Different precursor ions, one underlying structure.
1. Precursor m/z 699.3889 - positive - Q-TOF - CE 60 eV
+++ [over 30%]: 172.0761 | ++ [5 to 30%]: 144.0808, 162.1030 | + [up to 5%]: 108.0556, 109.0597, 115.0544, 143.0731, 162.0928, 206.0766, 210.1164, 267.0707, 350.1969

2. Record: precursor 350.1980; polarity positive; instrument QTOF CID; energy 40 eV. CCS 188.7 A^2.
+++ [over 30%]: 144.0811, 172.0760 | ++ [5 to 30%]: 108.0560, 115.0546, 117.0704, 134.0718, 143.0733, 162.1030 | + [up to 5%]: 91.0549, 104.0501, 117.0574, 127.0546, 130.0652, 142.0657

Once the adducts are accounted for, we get 349.1908 from 699.3889 as [2M+H]+; 349.1907 from 350.1980 as [M+H]+.
{"formula": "C20H23N5O", "fragments": "from the [2M+H]+ precursor, 172.0761 C11H10NO+, 162.1030 C9H12N3+, 144.0808 C10H10N+", "smiles": "O=C(NC1CCN(c2ncccn2)CC1)c1cccc(N2CC=CC2)c1", "name": "3-(2,5-dihydro-1H-pyrrol-1-yl)-N-[1-(pyrimidin-2-yl)piperidin-4-yl]benzamide"}
